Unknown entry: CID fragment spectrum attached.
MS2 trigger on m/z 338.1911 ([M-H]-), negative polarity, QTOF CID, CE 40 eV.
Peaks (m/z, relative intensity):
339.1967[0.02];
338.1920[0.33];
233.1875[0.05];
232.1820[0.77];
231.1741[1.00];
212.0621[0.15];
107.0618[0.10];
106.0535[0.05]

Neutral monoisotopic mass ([M-H]-): 338.1911 + 1.0073 = 339.1984 Da
Formula: C17H29N3O2S, +1.0 ppm, RDBE 5 (one of 26 candidates at 10 ppm).
Peak-by-peak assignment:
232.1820 C14H22N3-, loss of C3H6O2S
212.0621 C9H12N2O2S-, loss of C8H16N
107.0618 C6H7N2-, loss of C11H21NO2S
106.0535 C6H6N2-, loss of C11H22NO2S
Fragment-to-structure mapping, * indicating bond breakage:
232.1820 *Nc1cccc(NC2CCN(CC)C(C)C2)c1
212.0621 *Nc1cccc(NS(=O)(=O)CCC)c1
107.0618 *Nc1cccc(N*)c1
106.0535 *Nc1cccc(N*)c1
This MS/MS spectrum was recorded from CCCS(=O)(=O)Nc1cccc(NC2CCN(CC)C(C)C2)c1, which has the formula C17H29N3O2S.
